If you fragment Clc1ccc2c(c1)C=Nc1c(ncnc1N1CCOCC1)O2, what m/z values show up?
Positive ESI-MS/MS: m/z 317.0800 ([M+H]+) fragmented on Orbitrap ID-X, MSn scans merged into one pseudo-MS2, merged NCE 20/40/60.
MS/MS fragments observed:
122.9995, 182 (C7H4Cl+)
150.0105, 279
151.0183, 45
168.0211, 160
178.0054, 226
178.0291, 57
205.0163, 334 (C10H6ClN2O+)
317.0799, 1000 (C15H14ClN4O2+)
